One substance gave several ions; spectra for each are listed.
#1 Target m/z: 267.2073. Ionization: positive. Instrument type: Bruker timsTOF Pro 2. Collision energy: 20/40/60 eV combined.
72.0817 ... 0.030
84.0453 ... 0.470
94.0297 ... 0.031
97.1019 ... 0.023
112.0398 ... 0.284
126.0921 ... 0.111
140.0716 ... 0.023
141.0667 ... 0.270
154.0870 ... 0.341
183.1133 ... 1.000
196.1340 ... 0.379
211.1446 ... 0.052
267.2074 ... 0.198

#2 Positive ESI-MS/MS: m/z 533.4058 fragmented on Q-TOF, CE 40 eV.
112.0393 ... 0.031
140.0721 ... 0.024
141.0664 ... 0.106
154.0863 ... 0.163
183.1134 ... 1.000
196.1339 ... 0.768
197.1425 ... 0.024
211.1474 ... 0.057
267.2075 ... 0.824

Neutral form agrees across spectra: 266.2000 from 267.2073 as [M+H]+, 266.1993 from 533.4058 as [2M+H]+.
Which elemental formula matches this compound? C15H26N2O2
Assigned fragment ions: from the [2M+H]+ precursor, 267.2075 C15H27N2O2+, 196.1339 C11H18NO2+, 183.1134 C9H15N2O2+, 154.0863 C8H12NO2+, 141.0664 C6H9N2O2+
Can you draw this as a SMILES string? CC(C)N1CC(C(=O)N2CC(C)(C)C2(C)C)CC1=O
